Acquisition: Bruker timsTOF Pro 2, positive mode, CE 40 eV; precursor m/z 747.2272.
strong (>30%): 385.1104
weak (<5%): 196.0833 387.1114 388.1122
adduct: [2M+Na]+
neutral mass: 362.1201
formula: C20H18N4OS
rdbe: 14
